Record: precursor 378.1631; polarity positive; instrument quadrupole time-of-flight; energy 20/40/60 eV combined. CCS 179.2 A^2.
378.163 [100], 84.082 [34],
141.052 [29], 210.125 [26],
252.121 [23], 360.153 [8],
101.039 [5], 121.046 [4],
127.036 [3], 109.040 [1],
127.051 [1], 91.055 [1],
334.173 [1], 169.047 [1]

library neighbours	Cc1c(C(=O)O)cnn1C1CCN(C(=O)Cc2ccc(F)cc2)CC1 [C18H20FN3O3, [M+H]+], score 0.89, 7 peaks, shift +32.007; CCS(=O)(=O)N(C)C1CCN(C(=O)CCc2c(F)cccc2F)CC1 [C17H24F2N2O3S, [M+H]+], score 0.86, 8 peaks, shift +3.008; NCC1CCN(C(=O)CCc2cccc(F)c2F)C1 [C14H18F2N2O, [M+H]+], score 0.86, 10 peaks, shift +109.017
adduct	[M+H]+
candidate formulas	C19H21F2N3O3 (+1.9 ppm), C23H24NO2P (+3.6 ppm), C11H25F2N5O5S (+3.7 ppm), C13H23F4N3O5 (-4.1 ppm), C14H27F4N3S2 (-6.4 ppm); 93 CHNOPSFCl formulas within 10 ppm
formula	C19H21F2N3O3
smiles	Fc1cccc(CCC(=O)N2CCC(n3ncc(C(=O)O)c3C)CC2)c1F
